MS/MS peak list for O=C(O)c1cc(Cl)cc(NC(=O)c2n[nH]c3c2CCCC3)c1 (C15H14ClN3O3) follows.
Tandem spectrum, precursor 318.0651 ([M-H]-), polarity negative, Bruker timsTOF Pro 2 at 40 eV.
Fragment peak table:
238.0991:100.0 [C14H12N3O-]; 90.0354:15.2 [C6H4N-]; 121.0768:8.4 [C7H9N2-]; 187.0877:8.2; 185.0721:7.9; 211.0865:7.0; 157.0767:3.5; 183.0567:2.6; 195.0913:2.3
